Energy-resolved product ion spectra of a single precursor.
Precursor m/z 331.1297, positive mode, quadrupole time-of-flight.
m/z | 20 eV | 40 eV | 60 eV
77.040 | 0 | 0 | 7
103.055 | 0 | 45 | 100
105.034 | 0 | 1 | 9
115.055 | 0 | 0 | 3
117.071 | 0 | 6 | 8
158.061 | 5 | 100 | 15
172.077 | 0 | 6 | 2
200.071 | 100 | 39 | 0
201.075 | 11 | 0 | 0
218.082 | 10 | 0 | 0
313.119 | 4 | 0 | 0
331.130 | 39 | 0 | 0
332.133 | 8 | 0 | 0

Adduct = [M+H]+
Formula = C17H18N2O5
Smiles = O=C(O)C1COCCN1C(=O)CCc1ncc(-c2ccccc2)o1
